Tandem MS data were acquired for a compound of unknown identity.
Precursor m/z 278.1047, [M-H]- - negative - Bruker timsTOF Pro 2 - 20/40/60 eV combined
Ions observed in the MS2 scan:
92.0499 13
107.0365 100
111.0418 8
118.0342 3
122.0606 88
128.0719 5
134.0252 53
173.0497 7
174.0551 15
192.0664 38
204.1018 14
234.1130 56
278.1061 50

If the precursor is [M-H]-, then M = 278.1047 + 1.0073 = 279.1120 Da.
The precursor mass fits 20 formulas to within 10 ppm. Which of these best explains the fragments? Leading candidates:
C12H14FN5O2 -4.2 ppm, 83%
C14H17NO5 +4.7 ppm, 97%
C8H18N5O4P +8.4 ppm, 86%
C14H17NO5 is favoured by the fragmentation data (+4.7 ppm; RDBE 7).
Candidate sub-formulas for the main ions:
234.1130 C13H16NO3-, loss of carbon dioxide (CO2)
204.1018 C12H14NO2-, loss of C2H2O3
192.0664 C10H10NO3-, loss of C4H6O2
174.0551 C10H8NO2-, loss of C4H8O3
134.0252 C7H4NO2-, loss of C7H12O3
122.0606 C7H8NO-, loss of C7H8O4
92.0499 C6H6N-, loss of C8H10O5
These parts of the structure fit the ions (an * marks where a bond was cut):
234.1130 *c1ccc(NC(=O)C2CCC(C)O2)cc1OC
204.1018 *c1ccc(NC(=O)C2CCC(C)O2)cc1*
134.0252 *Nc1ccc(C(=O)O)c(*)c1
122.0606 *Nc1ccc(*)c(OC)c1
The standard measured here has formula C14H17NO5 and structure COc1cc(NC(=O)C2CCC(C)O2)ccc1C(=O)O.
